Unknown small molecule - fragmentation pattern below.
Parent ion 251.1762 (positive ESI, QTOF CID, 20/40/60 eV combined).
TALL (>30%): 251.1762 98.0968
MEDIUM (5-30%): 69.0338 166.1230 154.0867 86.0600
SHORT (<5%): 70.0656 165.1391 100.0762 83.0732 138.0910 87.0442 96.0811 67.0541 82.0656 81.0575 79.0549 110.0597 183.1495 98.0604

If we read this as [M+H-H2O]+, the neutral should be 251.1762 + 17.0033 = 268.1795 Da.
For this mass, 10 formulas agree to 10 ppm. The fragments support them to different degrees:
C7H24N8OS +0.4 ppm, 47%
C11H25FN2O4 -1.3 ppm, 51%
C14H24N2O3 +3.0 ppm, 98%
C8H25N6O2P +6.8 ppm, 91%
C7H21FN8O2 +8.7 ppm, 91%
Top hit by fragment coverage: C14H24N2O3 [+3.0 ppm, RDBE 4]
The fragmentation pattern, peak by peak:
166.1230 C10H16NO+, loss of C4H7NO
154.0867 C8H12NO2+, loss of C6H11N
98.0968 C6H12N+, loss of C8H11NO2
86.0600 C4H8NO+, loss of C10H15NO
69.0338 C4H5O+, loss of C10H18N2O
Give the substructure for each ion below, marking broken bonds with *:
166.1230 *CCCC(=O)N(C)CC1(*)CCC1
154.0867 *C(=O)CCCNC(=O)C1CC1
98.0968 *N(C)CC1(*)CCC1
86.0600 *NC(=O)C1CC1
Verdict: CN(CC1(O)CCC1)C(=O)CCCNC(=O)C1CC1 (formula C14H24N2O3).
